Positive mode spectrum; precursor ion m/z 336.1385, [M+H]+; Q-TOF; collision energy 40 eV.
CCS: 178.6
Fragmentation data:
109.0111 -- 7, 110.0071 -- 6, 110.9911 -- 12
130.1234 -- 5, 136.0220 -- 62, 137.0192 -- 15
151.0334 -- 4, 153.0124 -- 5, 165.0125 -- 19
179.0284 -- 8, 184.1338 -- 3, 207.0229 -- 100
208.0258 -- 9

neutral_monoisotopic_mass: 335.1304
Which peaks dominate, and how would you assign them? 207.0229 C9H7N2O2S+; 165.0125 C7H5N2OS+; 137.0192 C6H5N2S+
Give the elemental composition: C16H21N3O3S
Rings/DBs: 8
Please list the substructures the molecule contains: amide, thiophene
Compound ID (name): N-ethyl-N-[(oxolan-3-yl)methyl]-3-[5-(thiophen-3-yl)-1,3,4-oxadiazol-2-yl]propanamide
Structure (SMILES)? CCN(CC1CCOC1)C(=O)CCc1nnc(-c2ccsc2)o1
